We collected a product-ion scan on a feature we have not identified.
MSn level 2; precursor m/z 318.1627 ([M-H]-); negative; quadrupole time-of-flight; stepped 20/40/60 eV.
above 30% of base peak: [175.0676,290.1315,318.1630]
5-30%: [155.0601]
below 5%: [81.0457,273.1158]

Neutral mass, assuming [M-H]-: 318.1627 + 1.0073 = 319.1700 Da.
formula_candidates=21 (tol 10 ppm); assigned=C17H22FN3O2; error=+1.2 ppm; rdbe=8
The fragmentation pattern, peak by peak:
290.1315 C15H17FN3O2-, loss of ethylene (C2H4)
175.0676 C10H8FN2-, loss of C7H13NO2
155.0601 C10H7N2-, loss of C7H14FNO2
Suggested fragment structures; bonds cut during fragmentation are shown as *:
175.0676 *c1ccc(-n2ccnc2C)c(F)c1
155.0601 *c1ccc(-n2ccnc2C)c(*)c1
Which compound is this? 2-ethoxy-N-{[3-fluoro-4-(2-methyl-1H-imidazol-1-yl)phenyl]methyl}butanamide, C17H22FN3O2, SMILES c1cc(CNC(=O)C(CC)OCC)cc(F)c1-n1ccnc1C.
Can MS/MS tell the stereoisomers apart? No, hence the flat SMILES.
